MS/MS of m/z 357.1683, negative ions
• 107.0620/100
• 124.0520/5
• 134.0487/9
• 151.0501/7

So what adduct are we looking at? [M-H]-
Candidate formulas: C17H22N6O3 (+0.7 ppm), C15H32FO4PS (+3.6 ppm), C12H31ClN6S2 (+4.4 ppm), C19H28F2O2S (-6.2 ppm), C25H23FO (+6.4 ppm); 64 CHNOPSFCl formulas within 10 ppm
Which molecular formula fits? C17H22N6O3
SMILES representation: Cn1ccnc(NCC2CN(C(=O)c3n[nH]c4c3CCC4)CCO2)c1=O
Instrument: Bruker timsTOF Pro 2
Energy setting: 40 eV
Collision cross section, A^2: 182.9
